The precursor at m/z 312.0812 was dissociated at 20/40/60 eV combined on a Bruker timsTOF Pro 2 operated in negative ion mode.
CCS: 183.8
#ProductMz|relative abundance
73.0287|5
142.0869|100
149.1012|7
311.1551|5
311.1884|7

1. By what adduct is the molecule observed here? [M-H]-
2. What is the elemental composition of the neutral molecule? C15H17ClFNO3
3. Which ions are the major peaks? 142.0869 C7H12NO2-; 73.0287 C3H5O2-
4. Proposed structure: CC(CN(C(=O)Cc1c(F)cccc1Cl)C1CC1)C(=O)O
